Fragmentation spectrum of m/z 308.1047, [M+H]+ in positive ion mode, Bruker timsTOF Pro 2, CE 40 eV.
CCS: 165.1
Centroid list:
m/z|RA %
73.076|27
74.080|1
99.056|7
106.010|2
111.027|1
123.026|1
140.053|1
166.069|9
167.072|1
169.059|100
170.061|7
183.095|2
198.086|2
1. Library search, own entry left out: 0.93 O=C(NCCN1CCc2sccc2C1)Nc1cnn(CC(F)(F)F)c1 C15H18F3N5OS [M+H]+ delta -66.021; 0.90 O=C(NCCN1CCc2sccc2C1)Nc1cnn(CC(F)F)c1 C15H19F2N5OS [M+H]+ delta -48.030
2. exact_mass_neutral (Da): 307.0966
3. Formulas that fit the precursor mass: C12H16F3N3OS (+2.6 ppm), C17H13F4N (-3.2 ppm), C12H11F2N7O (-6.2 ppm), C9H14F5N3O3 (+6.2 ppm); 48 CHNOPSFCl formulas within 10 ppm
4. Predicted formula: C12H16F3N3OS
5. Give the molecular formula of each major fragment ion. 169.059 C5H8F3N2O+, 99.056 C4H7N2O+, 73.076 C3H9N2+
6. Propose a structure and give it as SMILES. N1(CCNC(=O)NCC(F)(F)F)CCc2sccc2C1
7. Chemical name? 1-(2-{4H,5H,6H,7H-thieno[3,2-c]pyridin-5-yl}ethyl)-3-(2,2,2-trifluoroethyl)urea
